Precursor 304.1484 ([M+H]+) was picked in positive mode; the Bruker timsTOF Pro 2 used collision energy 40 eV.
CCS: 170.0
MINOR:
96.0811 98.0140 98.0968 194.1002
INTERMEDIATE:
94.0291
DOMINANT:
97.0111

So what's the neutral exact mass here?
303.1405
What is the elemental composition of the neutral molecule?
C16H21N3OS
Anyone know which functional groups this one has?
amide; tertiary amine; piperidine; thiophene
Top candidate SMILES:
O=C(NCC1CCN(Cc2cccs2)CC1)c1cc[nH]c1
